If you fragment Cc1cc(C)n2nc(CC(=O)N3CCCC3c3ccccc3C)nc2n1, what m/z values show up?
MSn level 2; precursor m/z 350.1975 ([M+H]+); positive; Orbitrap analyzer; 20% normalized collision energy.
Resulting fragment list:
MINOR [below 5%]: 189.077 [C9H9N4O+], 218.103 [C10H12N5O+] | INTERMEDIATE [5-30%]: 145.101 [C11H13+], 160.050 [C8H6N3O+] | DOMINANT [above 30% of base peak]: 350.197 [C20H24N5O+]
